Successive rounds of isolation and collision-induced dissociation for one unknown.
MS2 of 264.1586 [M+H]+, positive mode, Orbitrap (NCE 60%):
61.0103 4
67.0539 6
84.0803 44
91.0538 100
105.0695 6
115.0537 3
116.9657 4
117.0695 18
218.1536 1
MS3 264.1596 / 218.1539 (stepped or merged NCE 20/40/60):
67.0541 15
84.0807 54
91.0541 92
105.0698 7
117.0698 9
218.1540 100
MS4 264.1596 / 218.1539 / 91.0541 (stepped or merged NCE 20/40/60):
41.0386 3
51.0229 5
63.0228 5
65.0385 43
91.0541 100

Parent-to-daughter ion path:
C15H22NO3+, minus CH2O2 gives C14H20NO+, minus C7H13NO gives C7H7+
1. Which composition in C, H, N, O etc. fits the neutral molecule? C15H21NO3
2. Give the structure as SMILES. O=C(O)C1(NC(CO)Cc2ccccc2)CCCC1
